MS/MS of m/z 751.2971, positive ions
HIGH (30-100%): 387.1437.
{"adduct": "[2M+Na]+", "formula": "C20H20N4O3", "instrument": "Bruker timsTOF Pro 2", "collision_energy": "20 eV", "ccs": "271.7"}
